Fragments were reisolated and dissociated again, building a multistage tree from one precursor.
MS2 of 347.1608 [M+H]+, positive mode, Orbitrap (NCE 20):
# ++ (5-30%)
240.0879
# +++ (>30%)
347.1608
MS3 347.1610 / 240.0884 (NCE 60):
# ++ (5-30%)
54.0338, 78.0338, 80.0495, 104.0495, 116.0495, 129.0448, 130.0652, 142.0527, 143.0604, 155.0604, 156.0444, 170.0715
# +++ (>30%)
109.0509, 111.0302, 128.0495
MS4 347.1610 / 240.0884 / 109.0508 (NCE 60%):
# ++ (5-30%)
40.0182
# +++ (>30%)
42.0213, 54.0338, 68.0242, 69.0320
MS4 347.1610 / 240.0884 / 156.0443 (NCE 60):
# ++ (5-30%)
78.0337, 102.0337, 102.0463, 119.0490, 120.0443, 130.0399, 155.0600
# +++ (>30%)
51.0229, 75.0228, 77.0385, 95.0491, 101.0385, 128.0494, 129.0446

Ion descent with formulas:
C19H19N6O+, minus C7H9N gives C12H10N5O+, minus C2H4N4 gives C10H6NO+
1. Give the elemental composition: C19H18N6O
2. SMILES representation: CC1=C(C(=O)Nc2ccccc2C)C(c2cccnc2)n2ncnc2N1
3. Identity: 5-methyl-N-(2-methylphenyl)-7-(pyridin-3-yl)-4,7-dihydro[1,2,4]triazolo[1,5-a]pyrimidine-6-carboxamide
